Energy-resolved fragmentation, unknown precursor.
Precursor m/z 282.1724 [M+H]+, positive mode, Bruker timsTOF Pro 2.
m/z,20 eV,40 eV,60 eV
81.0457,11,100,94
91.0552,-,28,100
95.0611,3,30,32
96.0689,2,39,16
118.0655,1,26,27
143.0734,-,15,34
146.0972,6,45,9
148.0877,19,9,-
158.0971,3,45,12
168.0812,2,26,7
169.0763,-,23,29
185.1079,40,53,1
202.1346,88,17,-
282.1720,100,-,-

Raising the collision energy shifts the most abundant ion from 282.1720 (C16H20N5+) to 91.0552 (C7H7+).
What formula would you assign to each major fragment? 202.1346 C12H16N3+, 185.1079 C12H13N2+, 169.0763 C11H9N2+, 168.0812 C12H10N+, 96.0689 C5H8N2+, 95.0611 C5H7N2+, 91.0552 C7H7+, 81.0457 C4H5N2+
Candidate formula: C16H19N5
Candidate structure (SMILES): n1cc(CNc2cnn(-c3ccccc3C)c2CC)c[nH]1
